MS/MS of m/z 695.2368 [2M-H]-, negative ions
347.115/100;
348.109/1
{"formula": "C19H16N4O3", "fragments": "347.115 C19H15N4O3-", "instrument": "Bruker timsTOF Pro 2", "collision_energy": "20 eV", "ccs": "273.0"}
